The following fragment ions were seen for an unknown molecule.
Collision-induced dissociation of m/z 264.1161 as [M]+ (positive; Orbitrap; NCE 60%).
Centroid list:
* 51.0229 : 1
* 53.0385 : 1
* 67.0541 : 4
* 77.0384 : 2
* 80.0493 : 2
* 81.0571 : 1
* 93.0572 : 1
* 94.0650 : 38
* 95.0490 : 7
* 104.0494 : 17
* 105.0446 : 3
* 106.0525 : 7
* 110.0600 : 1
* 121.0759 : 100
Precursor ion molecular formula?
C13H18N3OS+
Main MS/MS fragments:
121.0759 C7H9N2+, 104.0494 C7H6N+, 94.0650 C6H8N+
Give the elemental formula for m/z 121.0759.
C7H9N2+
Loss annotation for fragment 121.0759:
C6H9NOS
Formula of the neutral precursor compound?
C13H18N3OS+
Assign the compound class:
Aminopyridines and derivatives
Please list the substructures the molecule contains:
alcohol; aniline nitrogen; pyridine; thiazole
Elucidated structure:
Cc1ccc(C[n+]2csc(CCO)c2C)c(N)n1
